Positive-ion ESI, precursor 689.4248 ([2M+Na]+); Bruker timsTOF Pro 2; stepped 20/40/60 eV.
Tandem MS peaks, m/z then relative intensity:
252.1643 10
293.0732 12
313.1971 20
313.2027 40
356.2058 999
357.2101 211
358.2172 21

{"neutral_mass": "333.2165", "formula": "C17H27N5O2", "fragments": "356.2058 C17H27N5NaO2+"}
